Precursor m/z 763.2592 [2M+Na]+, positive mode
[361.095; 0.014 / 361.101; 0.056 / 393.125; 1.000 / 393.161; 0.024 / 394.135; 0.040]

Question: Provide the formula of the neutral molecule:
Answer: C20H22N2O3S
Question: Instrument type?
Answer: Bruker timsTOF Pro 2
Question: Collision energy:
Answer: 60 eV
Question: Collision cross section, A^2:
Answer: 262.3
